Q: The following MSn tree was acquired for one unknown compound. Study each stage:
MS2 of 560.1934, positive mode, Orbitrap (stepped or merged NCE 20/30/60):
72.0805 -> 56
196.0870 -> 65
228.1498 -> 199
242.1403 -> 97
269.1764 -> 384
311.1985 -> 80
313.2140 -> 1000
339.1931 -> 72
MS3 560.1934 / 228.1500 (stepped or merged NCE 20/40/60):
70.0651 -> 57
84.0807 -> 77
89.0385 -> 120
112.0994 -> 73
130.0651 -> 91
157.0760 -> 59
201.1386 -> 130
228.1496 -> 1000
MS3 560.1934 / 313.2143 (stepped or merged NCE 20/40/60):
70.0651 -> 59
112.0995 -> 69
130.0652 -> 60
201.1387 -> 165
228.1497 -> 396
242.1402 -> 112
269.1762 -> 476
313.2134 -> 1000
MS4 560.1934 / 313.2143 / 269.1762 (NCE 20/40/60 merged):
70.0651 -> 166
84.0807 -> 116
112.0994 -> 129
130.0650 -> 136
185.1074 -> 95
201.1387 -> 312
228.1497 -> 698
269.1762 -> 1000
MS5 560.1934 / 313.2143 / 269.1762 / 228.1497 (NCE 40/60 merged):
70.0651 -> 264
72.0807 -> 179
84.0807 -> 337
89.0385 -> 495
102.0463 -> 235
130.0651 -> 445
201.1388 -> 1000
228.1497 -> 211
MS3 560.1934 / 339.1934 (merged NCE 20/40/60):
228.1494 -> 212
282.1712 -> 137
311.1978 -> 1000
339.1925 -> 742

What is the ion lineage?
C26H32Cl2N7O3+, minus C9H7Cl2NO3 gives C17H25N6+, minus CH4N2 gives C16H21N4+, minus C2H3N gives C14H18N3+
C26H32Cl2N7O3+, minus C8H9Cl2NO2 gives C18H23N6O+
adduct	[M+H]+
formula	C26H31Cl2N7O3
class	Organoheterocyclic compounds > Diazinanes > Piperazines
smiles	O(C)c1cc(OC)c(Cl)c(NC(=O)N(C)c2cc(Nc3ccc(N4CCN(CC)CC4)cc3)ncn2)c1Cl
name	Infigratinib
